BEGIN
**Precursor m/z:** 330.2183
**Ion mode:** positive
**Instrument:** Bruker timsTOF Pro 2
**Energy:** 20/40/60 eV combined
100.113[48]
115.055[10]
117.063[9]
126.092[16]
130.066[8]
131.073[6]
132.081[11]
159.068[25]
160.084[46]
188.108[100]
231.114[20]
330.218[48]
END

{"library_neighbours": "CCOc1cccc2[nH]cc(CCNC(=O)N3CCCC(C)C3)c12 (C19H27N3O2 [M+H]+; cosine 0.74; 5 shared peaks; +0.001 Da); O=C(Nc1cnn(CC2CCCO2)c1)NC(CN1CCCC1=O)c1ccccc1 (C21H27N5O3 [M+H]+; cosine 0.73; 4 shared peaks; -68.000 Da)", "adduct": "[M+H]+", "formula": "C19H27N3O2", "fragments": "231.114 C13H15N2O2+; 188.108 C12H14NO+; 159.068 C10H9NO+; 126.092 C7H12NO+; 100.113 C6H14N+", "diagnostic_ions": "130.066 = indolylmethyl (quinolinium)", "smiles": "CCOc1cccc2[nH]cc(CCNC(=O)N3CCC(CC)C3)c12"}
